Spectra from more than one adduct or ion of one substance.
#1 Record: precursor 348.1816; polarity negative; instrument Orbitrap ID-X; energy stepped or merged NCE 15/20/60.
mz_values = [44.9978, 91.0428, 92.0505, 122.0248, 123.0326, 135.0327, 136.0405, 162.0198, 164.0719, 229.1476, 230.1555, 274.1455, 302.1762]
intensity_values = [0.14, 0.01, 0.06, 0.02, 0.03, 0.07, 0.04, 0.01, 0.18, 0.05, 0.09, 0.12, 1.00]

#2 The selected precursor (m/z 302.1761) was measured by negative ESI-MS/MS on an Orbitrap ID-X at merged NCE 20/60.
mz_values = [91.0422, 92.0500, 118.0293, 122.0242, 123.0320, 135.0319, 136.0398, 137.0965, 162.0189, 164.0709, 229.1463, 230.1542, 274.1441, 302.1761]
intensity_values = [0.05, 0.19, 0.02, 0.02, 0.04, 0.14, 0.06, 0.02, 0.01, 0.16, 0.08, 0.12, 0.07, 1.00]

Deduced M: 303.1834 from 348.1816 as [M+HCOO]-, 303.1834 from 302.1761 as [M-H]-.
Q: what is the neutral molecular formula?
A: C18H25NO3
Q: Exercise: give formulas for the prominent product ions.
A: from the [M+HCOO]- precursor, 302.1762 C18H24NO3-, 274.1455 C16H20NO3-, 230.1555 C15H20NO-, 164.0719 C9H10NO2-, 44.9978 CHO2-
Q: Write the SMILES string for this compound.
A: CCOC(=O)c1ccc(NC(=O)CCC2CCCCC2)cc1
